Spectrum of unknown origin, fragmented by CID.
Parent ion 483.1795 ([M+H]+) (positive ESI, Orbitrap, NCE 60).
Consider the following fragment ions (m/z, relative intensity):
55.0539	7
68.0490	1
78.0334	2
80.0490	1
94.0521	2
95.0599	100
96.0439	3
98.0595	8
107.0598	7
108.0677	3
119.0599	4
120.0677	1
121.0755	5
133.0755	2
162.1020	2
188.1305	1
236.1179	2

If [M+H]+ is correct, the neutral compound is 483.1795 - 1.0073 = 482.1722 Da.
With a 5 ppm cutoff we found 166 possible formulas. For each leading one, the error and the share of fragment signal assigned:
C24H27N4O5P +0.7 ppm, 100%
C17H27N10O3PS -0.8 ppm, 100%
C23H26N6O4S -2.9 ppm, 99%
Equal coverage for C23H26N6O4S and C24H27N4O5P in the MS/MS; the formula we report is C23H26N6O4S (-2.9 ppm, RDBE 14).
Fragment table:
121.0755 C7H9N2+, loss of C16H18N4O4S
119.0599 C7H7N2+, loss of C16H20N4O4S
107.0598 C6H7N2+, loss of C17H20N4O4S
98.0595 C5H8NO+, loss of C18H19N5O3S
96.0439 C5H6NO+, loss of C18H21N5O3S
95.0599 C5H7N2+, loss of C18H20N4O4S
55.0539 C4H7+, loss of C19H20N6O4S
Structural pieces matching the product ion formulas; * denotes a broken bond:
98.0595 *C(=O)N1CCCC1
96.0439 *C(=O)N1CCCC1
95.0599 *N(*)c1ccccn1
55.0539 *CCCC*
Name: 1-{2-METHYL-5-[5-(PYRROLIDINE-1-CARBONYL)-1,2,4-OXADIAZOL-3-YL]BENZENESULFONYL}-4-(PYRIDIN-2-YL)PIPERAZINE; Formula: C23H26N6O4S; SMILES: Cc1ccc(-c2noc(C(=O)N3CCCC3)n2)cc1S(=O)(=O)N1CCN(c2ccccn2)CC1
